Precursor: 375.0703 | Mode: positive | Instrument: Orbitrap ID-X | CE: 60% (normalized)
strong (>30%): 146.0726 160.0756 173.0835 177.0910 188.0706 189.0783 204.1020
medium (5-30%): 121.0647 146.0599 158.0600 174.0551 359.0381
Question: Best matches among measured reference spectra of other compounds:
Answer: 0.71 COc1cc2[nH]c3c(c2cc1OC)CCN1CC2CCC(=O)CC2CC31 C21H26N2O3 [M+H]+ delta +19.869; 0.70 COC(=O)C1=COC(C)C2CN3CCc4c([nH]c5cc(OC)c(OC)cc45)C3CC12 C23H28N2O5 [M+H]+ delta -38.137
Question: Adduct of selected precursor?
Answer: [M+H]+
Question: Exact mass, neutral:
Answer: 374.0630
Question: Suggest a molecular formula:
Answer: C18H19BrN2O2
Question: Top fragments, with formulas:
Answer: 359.0381 C17H16BrN2O2+; 204.1020 C12H14NO2+; 189.0783 C11H11NO2+; 188.0706 C11H10NO2+; 177.0910 C11H13O2+; 173.0835 C11H11NO+; 160.0756 C10H10NO+; 146.0726 C10H10O+
Question: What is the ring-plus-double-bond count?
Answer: 10
Question: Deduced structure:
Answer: COc1cc2c(cc1OC)C(c1ccc(Br)cc1)=NNC(C)C2
